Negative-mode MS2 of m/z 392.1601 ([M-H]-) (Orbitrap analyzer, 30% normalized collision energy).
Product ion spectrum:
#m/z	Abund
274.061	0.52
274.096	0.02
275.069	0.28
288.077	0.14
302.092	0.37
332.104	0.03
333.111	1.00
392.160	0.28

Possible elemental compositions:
C11H25F2N5O8 (+0.7 ppm), C12H24ClF4N7O (+1.7 ppm), C20H25F2N3OS (-3.2 ppm), C22H23N3O4 (-3.8 ppm), C22H29ClFNS (-5.0 ppm); 50 CHNOPSFCl formulas within 5 ppm
Formula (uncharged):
C22H23N3O4
Ion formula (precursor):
C22H22N3O4-
Interpreted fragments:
332.104 C19H14N3O3-; 302.092 C18H12N3O2-; 288.077 C17H10N3O2-; 274.061 C16H8N3O2-
So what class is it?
Benzodiazines
Chemical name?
Erlotinib
Can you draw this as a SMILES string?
C#Cc1cccc(Nc2ncnc3cc(OCCOC)c(OCCOC)cc23)c1
